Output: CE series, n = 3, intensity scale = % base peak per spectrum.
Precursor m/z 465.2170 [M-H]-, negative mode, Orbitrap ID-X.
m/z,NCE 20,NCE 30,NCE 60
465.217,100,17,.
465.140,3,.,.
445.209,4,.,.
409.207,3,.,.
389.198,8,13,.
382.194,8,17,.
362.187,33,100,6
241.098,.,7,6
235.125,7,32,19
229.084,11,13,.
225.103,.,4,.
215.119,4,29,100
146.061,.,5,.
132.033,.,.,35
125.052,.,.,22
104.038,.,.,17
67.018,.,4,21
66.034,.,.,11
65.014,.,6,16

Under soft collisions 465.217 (C23H26FN8O2-) leads; under hard collisions 215.119 (C13H15N2O-) leads.
{"fragments": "235.125 C13H16FN2O-; 229.084 C10H9N6O-; 215.119 C13H15N2O-; 125.052 C6H6FN2-; 67.018 C4H3O-; 66.034 C4H4N-", "formula": "C23H27FN8O2", "smiles": "O=C(Nc1ccc(F)c(NC(=O)C2CCCCC2)c1)C1CCN(c2ccc3nnnn3n2)CC1"}
